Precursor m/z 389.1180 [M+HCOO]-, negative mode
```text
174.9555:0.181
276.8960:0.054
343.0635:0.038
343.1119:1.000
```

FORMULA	C18H20N2O3S
FRAGMENTS	343.1119 C18H19N2O3S-
NEUTRAL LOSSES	CH2O2 (formic acid from the adduct) to 343.1119
RDBE	10
SMILES	CC(=O)N1CCc2cc(S(=O)(=O)NC(C)c3ccccc3)ccc21
INSTRUMENT	Orbitrap ID-X
COLLISION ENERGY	NCE 20%
